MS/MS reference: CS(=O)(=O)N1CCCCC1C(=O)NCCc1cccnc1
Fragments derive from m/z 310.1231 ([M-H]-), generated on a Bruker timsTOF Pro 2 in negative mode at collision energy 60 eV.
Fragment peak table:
Dominant [over 30%] at m/z 63.9625 92.0499.
Intermediate [5 to 30%] at m/z 78.9875.
Ion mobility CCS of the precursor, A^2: 171.8
